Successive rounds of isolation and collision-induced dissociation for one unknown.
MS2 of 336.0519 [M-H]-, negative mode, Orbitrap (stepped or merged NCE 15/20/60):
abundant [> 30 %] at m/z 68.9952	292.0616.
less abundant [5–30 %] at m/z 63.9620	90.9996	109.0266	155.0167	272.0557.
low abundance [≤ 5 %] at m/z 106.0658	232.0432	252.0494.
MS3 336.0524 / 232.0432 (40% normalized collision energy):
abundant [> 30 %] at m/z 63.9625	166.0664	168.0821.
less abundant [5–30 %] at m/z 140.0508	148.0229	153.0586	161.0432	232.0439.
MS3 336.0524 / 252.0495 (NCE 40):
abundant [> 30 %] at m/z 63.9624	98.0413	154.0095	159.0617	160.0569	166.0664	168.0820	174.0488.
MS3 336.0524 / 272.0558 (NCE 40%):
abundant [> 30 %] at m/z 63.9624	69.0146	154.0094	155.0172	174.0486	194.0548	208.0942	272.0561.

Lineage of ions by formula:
C13H13F3NO4S-, minus CHFO2 gives C12H12F2NO2S-
Q: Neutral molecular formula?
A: C13H14F3NO4S
Q: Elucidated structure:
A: Cc1cccc(S(=O)(=O)N2CCC(C(=O)O)(C(F)(F)F)C2)c1
